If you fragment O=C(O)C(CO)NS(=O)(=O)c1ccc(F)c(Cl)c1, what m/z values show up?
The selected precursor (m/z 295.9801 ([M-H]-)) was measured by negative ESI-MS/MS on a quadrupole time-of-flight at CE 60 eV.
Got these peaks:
64.970 5
77.965 13
78.974 5
79.981 8
88.019 3
95.031 4
108.025 8
128.990 100
144.986 13
192.953 10
207.960 7
